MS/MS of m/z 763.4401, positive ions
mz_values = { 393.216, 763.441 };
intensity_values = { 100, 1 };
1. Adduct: [2M+Na]+
2. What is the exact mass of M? 370.2256
3. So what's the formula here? C22H30N2O3
4. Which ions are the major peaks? 393.216 C22H30N2NaO3+
5. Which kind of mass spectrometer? Bruker timsTOF Pro 2
6. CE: stepped 20/40/60 eV
7. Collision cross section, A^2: 269.4
